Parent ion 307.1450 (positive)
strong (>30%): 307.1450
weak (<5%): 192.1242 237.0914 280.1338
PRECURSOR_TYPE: [M+H]+. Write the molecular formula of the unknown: C12H18N8S. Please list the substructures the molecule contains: thioether, pyrrolidine. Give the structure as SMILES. CCNc1nc(N2CCCC2)nc(-n2cnc(SC)n2)n1. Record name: N-ETHYL-4-[3-(METHYLSULFANYL)-1H-1,2,4-TRIAZOL-1-YL]-6-(PYRROLIDIN-1-YL)-1,3,5-TRIAZIN-2-AMINE. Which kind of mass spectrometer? Orbitrap ID-X. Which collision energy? NCE 20%.
